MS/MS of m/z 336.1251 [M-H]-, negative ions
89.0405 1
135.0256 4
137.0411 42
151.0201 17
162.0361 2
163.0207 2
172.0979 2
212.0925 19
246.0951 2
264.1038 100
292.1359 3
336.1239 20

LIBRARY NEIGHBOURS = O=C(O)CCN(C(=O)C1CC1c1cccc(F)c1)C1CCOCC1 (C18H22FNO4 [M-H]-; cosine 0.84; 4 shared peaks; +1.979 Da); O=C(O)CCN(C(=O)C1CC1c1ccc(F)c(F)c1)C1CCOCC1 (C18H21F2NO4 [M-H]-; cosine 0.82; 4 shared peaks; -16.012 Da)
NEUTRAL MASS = 337.1326
CANDIDATE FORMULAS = C15H22F3NO2S (+0.1 ppm), C17H20FNO5 (-0.5 ppm), C18H16FN5O (-4.5 ppm), C11H18F3N7S (+8.1 ppm), C10H20ClF4N5O (+9.3 ppm); 56 CHNOPSFCl formulas within 10 ppm
FORMULA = C17H20FNO5
FRAGMENTS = 264.1038 C14H15FNO3-; 212.0925 C10H14NO4-; 151.0201 C8H4FO2-; 137.0411 C8H6FO-; 135.0256 C8H4FO-
GROUPS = carboxylic acid; amide; benzene ring; aryl fluoride
SMILES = O=C(O)CCN(CC1CCCO1)C(=O)C1Cc2cccc(F)c2O1
INSTRUMENT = Bruker timsTOF Pro 2
COLLISION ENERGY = 20/40/60 eV combined
CCS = 182.6
